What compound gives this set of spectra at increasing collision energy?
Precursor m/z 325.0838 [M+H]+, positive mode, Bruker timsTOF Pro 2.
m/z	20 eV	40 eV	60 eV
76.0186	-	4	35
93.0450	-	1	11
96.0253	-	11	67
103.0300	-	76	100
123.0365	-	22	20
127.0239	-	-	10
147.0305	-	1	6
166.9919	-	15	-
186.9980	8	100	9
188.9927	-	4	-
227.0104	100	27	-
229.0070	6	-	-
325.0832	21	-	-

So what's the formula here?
C12H15F3N2O3S
Structure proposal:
CC1(NS(=O)(=O)c2cccnc2C(F)(F)F)CCOCC1
